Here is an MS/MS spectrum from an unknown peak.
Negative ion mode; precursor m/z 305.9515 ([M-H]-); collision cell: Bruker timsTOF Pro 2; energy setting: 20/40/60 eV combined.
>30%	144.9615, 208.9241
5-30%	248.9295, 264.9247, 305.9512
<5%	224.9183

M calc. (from [M-H]-): 305.9515 + 1.0073 = 306.9588 Da
Taking C9H7Cl2N3O3S from the 40 candidates at 10 ppm (+0.8 ppm error, RDBE 7).
Taking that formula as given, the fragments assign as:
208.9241 C6H3Cl2O2S-, loss of C3H3N3O
144.9615 C6H3Cl2-, loss of C3H3N3O3S
Rough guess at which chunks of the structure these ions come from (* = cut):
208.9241 *S(=O)(=O)c1cc(Cl)cc(Cl)c1
144.9615 *c1cc(Cl)cc(Cl)c1
Identified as Cc1nonc1NS(=O)(=O)c1cc(Cl)cc(Cl)c1 (molecular formula C9H7Cl2N3O3S).
